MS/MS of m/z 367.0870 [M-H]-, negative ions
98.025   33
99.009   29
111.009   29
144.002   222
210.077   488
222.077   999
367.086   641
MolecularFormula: C17H18ClFN2O4
Which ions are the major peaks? 222.077 C11H12NO4-, 210.077 C10H12NO4-, 144.002 C6H4ClFN-, 98.025 C4H4NO2-
Structural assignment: c1cc(Cl)c(F)cc1N1CC(C(=O)NC2CC(CC(=O)O)C2)CC1=O
Instrument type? Bruker timsTOF Pro 2
CE: 20 eV
Collision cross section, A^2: 196.6
